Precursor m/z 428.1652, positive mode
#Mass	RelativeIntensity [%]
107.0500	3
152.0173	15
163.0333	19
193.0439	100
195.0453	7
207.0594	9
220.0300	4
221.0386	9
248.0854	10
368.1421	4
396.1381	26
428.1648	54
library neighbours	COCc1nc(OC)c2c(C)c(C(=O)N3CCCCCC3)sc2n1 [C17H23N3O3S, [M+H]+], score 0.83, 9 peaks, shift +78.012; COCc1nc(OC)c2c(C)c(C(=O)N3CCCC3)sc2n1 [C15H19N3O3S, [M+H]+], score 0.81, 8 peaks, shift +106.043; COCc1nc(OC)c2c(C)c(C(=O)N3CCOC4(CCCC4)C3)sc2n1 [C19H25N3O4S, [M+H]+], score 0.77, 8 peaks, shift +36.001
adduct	[M+H]+
candidate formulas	C20H28ClFN3O2P (-2.9 ppm), C22H25N3O4S (+3.2 ppm), C18H29Cl2F2N3O2 (-6.0 ppm), C12H27F2N3O11 (-8.1 ppm), C15H28F2N5O3PS (-9.2 ppm); 167 CHNOPSFCl formulas within 10 ppm
formula	C22H25N3O4S
precursor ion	C22H26N3O4S+
neutral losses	CH4O (methanol) to 396.1381
groups	amide, phenol, methoxy, benzene ring, piperidine, thiophene, pyrimidine
smiles	COCc1nc(OC)c2c(C)c(C(=O)N3CCC(c4ccc(O)cc4)CC3)sc2n1
instrument	Bruker timsTOF Pro 2
collision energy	20/40/60 eV combined
ccs	214.4
